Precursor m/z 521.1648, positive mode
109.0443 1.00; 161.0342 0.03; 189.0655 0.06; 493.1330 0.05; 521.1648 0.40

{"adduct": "[M+H]+", "candidate_formulas": "C27H25FN4O4S (-1.0 ppm), C18H33FN2O10S2 (+2.8 ppm), C24H27Cl2FN6O2 (+3.6 ppm), C19H29F4N2O8P (-4.3 ppm); 257 CHNOPSFCl formulas within 5 ppm", "formula": "C27H25FN4O4S", "fragments": "493.1330 C25H22FN4O4S+, 109.0443 C7H6F+", "rdbe": "17", "smiles": "CCOC(=O)c1ccc(-n2cc(Cc3cnc(OCC)nc3)c(=O)nc2SCc2ccc(F)cc2)cc1", "instrument": "Orbitrap ID-X", "collision_energy": "NCE 20%"}
